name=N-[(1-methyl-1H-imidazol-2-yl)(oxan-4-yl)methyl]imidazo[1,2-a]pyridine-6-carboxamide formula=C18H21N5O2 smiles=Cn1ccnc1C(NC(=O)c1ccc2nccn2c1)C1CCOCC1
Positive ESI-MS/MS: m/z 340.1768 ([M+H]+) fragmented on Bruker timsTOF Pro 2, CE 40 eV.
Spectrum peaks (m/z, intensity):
<mz>83.061 145.040 149.108 161.108 162.067 179.118 228.113 258.124</mz>
<intensity>12 12 51 14 31 18 33 100</intensity>
<ann>"C4H7N2+" "C8H5N2O+" "C9H13N2+" "C10H13N2+" "C8H8N3O+" "C10H15N2O+" "C13H14N3O+" "C14H16N3O2+"</ann>
Collision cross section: 191.0
